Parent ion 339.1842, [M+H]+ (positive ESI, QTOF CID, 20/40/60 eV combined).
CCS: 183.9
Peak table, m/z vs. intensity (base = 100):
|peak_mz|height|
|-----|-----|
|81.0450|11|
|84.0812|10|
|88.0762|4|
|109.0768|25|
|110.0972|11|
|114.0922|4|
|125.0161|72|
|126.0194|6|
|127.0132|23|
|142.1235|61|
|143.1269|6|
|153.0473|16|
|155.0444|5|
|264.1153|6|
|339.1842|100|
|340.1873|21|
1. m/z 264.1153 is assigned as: C15H19ClNO+
2. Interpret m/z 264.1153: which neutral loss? C3H9NO
3. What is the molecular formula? C18H27ClN2O2
4. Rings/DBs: 6
5. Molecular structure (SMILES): N(C(=O)C(C)(C)c1ccccc1Cl)C1CCCN(CCOC)C1
